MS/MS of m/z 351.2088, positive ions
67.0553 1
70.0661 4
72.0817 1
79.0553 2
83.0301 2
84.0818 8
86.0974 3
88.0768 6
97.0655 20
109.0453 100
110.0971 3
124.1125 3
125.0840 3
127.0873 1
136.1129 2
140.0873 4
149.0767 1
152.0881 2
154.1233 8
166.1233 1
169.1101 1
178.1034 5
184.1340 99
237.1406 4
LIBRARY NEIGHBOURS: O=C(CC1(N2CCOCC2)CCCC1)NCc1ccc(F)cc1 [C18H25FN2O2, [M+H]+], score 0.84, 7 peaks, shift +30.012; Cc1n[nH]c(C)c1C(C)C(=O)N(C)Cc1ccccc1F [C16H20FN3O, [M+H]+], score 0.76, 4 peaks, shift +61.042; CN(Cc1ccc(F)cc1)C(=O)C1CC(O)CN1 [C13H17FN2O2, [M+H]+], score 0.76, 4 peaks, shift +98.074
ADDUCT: [M+H]+
FORMULA: C19H27FN2O3
FRAGMENTS: 184.1340 C10H18NO2+, 154.1233 C9H16NO+, 109.0453 C7H6F+, 97.0655 C6H9O+, 84.0818 C5H10N+
DIAGNOSTIC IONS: 109.0453 = fluorobenzyl
SMILES: CC1CN(CC(=O)N(C)Cc2ccc(F)cc2)CC2(CCOCC2)O1
INSTRUMENT: Bruker timsTOF Pro 2
COLLISION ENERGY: 40 eV
CCS: 187.6
